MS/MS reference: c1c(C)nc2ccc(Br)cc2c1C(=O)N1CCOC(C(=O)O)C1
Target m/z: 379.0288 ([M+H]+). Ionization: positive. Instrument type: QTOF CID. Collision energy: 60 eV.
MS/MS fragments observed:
Ion m/z	Intensity
115.055	6
141.057	4
142.066	11
143.074	32
157.089	6
206.969	6
219.977	6
220.984	100
221.991	50
222.988	8
234.999	6
236.007	6
237.987	3
246.988	16
249.003	7
249.987	4
252.002	13
265.982	3
276.997	3
351.034	3
Ion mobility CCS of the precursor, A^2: 175.9
